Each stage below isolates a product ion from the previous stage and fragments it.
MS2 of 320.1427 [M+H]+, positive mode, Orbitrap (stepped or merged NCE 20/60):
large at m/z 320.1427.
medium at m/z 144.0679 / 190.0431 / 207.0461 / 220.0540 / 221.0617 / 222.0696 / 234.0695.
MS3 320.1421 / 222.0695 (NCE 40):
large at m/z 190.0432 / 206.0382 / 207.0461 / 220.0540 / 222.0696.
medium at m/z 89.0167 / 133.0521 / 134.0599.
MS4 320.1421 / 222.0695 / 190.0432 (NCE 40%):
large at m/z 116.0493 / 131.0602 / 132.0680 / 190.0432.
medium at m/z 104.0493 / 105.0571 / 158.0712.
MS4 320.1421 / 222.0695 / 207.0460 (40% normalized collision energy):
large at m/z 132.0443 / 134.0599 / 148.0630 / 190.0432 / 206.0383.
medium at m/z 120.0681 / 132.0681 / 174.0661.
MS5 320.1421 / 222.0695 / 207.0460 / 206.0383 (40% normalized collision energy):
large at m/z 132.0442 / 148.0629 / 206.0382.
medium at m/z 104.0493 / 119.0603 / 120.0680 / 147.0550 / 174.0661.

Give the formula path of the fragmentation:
C16H22N3O2S+, minus C6H10O gives C10H12N3OS+, minus CH4O gives C9H8N3S+
C16H22N3O2S+, minus C6H10O gives C10H12N3OS+, minus CH3 gives C9H9N3OS+, minus H gives C9H8N3OS+
formula	C16H21N3O2S
smiles	COc1ccccc1-c1nnc(SCC(=O)C(C)(C)C)n1C
